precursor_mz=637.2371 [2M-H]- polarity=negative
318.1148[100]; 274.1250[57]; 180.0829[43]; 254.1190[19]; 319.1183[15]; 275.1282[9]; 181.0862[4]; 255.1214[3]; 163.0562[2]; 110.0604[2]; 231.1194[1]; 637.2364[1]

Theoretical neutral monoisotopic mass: 319.1220. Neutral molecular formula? C17H18FNO4. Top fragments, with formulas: 318.1148 C17H17FNO4-, 274.1250 C16H17FNO2-, 180.0829 C10H11FNO-. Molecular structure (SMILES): C(c1cccc(F)c1)C(C)C(=O)NCc1cc(C)c(C(=O)O)o1. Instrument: Bruker timsTOF Pro 2. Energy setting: stepped 20/40/60 eV. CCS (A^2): 241.4.
